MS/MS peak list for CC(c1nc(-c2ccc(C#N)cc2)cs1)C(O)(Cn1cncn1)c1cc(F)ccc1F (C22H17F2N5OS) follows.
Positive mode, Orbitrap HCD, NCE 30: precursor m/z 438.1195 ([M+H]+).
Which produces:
Peak: 213.0480 / 0.024,
Peak: 214.0558 / 0.021,
Peak: 215.0638 / 0.269,
Peak: 224.0629 / 1.000,
Peak: 369.0863 / 0.103
